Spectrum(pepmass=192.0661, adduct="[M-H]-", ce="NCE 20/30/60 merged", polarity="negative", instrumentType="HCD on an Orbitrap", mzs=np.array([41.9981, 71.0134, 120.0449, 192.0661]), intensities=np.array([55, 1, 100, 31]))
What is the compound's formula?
C10H11NO3
Is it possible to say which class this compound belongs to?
Benzene and substituted derivatives
Contained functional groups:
carboxylic acid, amide, benzene ring
Structure, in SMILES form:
O=C(O)CCNC(=O)c1ccccc1
Which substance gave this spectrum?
Betamipron
